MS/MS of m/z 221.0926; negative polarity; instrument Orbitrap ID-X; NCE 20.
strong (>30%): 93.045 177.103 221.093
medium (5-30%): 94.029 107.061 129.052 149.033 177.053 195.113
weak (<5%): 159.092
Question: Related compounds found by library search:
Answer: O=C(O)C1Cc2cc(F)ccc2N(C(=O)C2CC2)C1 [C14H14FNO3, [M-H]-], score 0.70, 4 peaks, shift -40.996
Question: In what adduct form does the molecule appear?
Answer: [M-H]-
Question: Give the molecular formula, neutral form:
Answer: C11H14N2O3
Question: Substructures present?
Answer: carboxylic acid; alcohol; pyridine; pyrrolidine
Question: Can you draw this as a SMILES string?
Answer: O=C(O)c1ccnc(N2CCCC2CO)c1
Question: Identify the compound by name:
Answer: 2-[2-(hydroxymethyl)pyrrolidin-1-yl]pyridine-4-carboxylic acid
